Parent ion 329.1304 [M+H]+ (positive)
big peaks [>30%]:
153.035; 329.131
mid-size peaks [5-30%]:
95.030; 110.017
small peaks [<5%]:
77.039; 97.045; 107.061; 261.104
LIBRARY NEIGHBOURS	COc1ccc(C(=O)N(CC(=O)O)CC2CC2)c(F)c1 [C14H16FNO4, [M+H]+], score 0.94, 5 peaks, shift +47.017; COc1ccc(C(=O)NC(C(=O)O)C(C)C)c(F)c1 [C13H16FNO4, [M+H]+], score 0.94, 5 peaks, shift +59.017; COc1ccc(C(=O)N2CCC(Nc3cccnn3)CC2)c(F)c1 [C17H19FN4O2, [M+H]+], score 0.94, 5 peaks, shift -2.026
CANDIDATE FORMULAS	C18H17FN2O3 (+2.4 ppm), C15H24ClF3S (-2.5 ppm), C14H16N8S (+3.8 ppm), C13H26ClFN2S2 (+6.5 ppm), C16H25O3PS (-9.4 ppm); 62 CHNOPSFCl formulas within 10 ppm
FORMULA	C18H17FN2O3
DIAGNOSTIC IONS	77.039 = phenyl
SMILES	COc1ccc(C(=O)Nc2ccc(NC(=O)C3CC3)cc2)c(F)c1
NAME	N-(4-cyclopropaneamidophenyl)-2-fluoro-4-methoxybenzamide
INSTRUMENT	Bruker timsTOF Pro 2
COLLISION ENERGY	stepped 20/40/60 eV
CCS	182.7
